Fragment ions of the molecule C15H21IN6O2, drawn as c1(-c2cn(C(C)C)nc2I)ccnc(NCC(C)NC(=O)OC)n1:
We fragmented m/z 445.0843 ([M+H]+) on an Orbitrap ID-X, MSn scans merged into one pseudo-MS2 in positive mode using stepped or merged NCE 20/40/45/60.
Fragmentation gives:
strong (>30%): 186.077 328.005 [C10H11IN5+] 413.058 [C14H18IN6O+] 445.084 [C15H22IN6O2+]
medium (5-30%): 57.057 [C3H7N+] 72.081 [C4H10N+] 116.070 [C5H10NO2+] 159.066 [C8H7N4+] 174.090 200.093 [C10H10N5+] 370.052 [C13H17IN5+] 371.011 [C11H12IN6O+]
